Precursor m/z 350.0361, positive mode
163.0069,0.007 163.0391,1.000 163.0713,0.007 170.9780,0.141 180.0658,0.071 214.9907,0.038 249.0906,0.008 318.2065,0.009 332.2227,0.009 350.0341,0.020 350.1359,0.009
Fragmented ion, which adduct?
[M+H]+
Theoretical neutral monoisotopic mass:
349.0288
State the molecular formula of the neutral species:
C15H12ClN3O3S
Which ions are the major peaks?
180.0658 C9H10NO3+, 170.9780 C6H4ClN2S+, 163.0391 C9H7O3+
Chemical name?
N-[(5-chloropyridin-2-yl)carbamothioyl]-2,3-dihydro-1,4-benzodioxine-6-carboxamide
Deduced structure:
O=C(NC(=S)Nc1ccc(Cl)cn1)c1ccc2c(c1)OCCO2
Instrument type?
Orbitrap ID-X
CE:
20% (normalized)
